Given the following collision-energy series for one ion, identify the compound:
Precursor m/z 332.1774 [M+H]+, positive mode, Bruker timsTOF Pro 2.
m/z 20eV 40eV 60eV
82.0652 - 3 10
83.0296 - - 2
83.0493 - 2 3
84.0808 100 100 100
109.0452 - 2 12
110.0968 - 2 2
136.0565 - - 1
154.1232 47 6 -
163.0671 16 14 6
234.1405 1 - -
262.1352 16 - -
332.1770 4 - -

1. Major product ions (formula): 262.1352 C14H17FN3O+, 163.0671 C9H8FN2+, 154.1232 C9H16NO+, 109.0452 C7H6F+, 84.0808 C5H10N+
2. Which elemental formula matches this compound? C18H22FN3O2
3. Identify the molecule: N-{[3-(3-fluoro-4-methylphenyl)-1,2,4-oxadiazol-5-yl]methyl}-N-[(oxolan-3-yl)methyl]cyclopropanamine
4. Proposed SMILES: Cc1ccc(-c2noc(CN(CC3CCOC3)C3CC3)n2)cc1F
